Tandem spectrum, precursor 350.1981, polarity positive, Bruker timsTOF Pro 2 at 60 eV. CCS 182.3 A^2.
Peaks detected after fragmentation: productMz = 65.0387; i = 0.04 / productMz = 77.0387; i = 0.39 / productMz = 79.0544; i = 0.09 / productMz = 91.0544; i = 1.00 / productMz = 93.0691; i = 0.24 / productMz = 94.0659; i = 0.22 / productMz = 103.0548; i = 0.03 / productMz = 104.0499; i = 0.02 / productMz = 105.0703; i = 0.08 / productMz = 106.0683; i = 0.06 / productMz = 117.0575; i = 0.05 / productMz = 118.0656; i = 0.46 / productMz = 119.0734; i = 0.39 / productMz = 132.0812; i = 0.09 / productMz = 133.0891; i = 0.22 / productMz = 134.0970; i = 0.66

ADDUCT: [M+H]+
NEUTRAL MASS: 349.1903
FORMULA: C20H23N5O
RDBE: 12
SMILES: C(NC(=O)Nc1nn(C)cc1-c1ccccc1)c1cccc(N(C)C)c1
